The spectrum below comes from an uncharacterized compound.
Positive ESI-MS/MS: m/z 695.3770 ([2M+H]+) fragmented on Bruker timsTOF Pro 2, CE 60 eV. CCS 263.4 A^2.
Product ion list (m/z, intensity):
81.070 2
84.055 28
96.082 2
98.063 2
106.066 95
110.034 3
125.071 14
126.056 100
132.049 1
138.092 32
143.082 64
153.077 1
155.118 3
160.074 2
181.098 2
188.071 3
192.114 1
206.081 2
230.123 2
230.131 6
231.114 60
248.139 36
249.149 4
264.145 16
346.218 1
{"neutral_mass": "347.1845", "formula": "C18H25N3O4", "groups": "amide, lactam, carbamate, benzene ring", "smiles": "CC(C)(C)OC(=O)NCCNC(=O)C1CC(=O)N(c2ccccc2)C1", "name": "tert-butyl N-{2-[(5-oxo-1-phenylpyrrolidin-3-yl)formamido]ethyl}carbamate"}
